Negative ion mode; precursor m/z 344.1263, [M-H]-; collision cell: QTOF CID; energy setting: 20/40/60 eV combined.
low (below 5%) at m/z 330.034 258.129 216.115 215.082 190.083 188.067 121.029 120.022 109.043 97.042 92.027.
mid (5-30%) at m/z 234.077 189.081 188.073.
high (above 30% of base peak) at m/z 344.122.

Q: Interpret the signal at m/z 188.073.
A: C11H10NO2-
Q: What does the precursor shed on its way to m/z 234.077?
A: C5H6N2O
Q: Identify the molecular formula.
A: C17H19N3O5
Q: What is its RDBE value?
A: 10
Q: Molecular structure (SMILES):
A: CCc1nc(COc2ccc(C(=O)N3CCCC3C(=O)O)cc2)no1
